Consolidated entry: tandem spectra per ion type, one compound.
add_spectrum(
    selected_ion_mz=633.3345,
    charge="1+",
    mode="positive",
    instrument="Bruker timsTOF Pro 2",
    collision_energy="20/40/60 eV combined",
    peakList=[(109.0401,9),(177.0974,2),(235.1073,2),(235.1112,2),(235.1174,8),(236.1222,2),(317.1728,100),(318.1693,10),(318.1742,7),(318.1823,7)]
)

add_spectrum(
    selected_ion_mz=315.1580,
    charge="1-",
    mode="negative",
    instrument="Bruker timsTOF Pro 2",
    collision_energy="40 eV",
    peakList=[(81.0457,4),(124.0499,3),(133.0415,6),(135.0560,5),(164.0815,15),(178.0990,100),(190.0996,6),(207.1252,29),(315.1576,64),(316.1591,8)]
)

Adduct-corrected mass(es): 316.1636 from 633.3345 as [2M+H]+, 316.1653 from 315.1580 as [M-H]-.
1. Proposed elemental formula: C15H20N6O2
2. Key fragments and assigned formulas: from the [2M+H]+ precursor, 317.1728 C15H21N6O2+, 109.0401 C5H5N2O+
3. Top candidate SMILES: CN(C)c1nc(O)cc(C2CCN(C(=O)c3cncn3C)C2)n1
